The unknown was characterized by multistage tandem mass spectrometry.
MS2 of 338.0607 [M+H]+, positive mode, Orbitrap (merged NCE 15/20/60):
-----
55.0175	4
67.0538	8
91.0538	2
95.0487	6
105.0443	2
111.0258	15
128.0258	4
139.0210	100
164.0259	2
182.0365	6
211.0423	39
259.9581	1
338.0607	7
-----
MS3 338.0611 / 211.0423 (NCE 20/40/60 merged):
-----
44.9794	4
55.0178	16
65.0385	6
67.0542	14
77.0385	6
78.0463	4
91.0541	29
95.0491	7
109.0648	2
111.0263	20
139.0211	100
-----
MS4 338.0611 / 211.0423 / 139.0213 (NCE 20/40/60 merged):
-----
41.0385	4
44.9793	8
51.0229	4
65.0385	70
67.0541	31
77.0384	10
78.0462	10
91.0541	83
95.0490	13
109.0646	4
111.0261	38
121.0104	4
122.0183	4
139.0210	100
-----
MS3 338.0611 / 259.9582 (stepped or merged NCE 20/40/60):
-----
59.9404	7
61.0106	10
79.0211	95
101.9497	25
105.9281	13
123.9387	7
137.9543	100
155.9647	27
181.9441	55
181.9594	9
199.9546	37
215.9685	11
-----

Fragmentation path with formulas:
C16H17ClNO3S+, minus C6H6ClN gives C10H11O3S+, minus C3H4O2 gives C7H7OS+
{"formula": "C16H16ClNO3S", "smiles": "O=C(CCS(=O)(=O)c1ccc(C)cc1)Nc1ccc(Cl)cc1"}
